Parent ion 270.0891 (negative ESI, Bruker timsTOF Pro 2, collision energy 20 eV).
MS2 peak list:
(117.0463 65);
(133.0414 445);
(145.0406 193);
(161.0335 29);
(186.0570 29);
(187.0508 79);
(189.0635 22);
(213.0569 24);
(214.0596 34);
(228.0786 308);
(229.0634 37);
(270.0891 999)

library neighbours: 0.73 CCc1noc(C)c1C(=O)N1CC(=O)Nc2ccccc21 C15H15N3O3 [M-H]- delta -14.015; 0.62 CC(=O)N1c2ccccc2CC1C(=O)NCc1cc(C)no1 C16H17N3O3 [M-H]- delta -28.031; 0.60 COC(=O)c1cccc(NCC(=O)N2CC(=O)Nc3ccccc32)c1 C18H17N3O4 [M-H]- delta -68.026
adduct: [M-H]-
candidate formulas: C11H14FN3O4 (-1.7 ppm), C14H13N3O3 (+2.5 ppm), C12H15F2N3S (+3.3 ppm), C11H17ClF3NO (+4.8 ppm); 26 CHNOPSFCl formulas within 10 ppm
formula: C14H13N3O3
precursor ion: C14H12N3O3-
fragments: 228.0786 C12H10N3O2-; 145.0406 C8H5N2O-; 133.0414 C7H5N2O-; 117.0463 C7H5N2-
rdbe: 10
smiles: Cc1noc(C)c1C(=O)N1CC(=O)Nc2ccccc21
name: 4-(3,5-dimethyl-1,2-oxazole-4-carbonyl)-1,2,3,4-tetrahydroquinoxalin-2-one
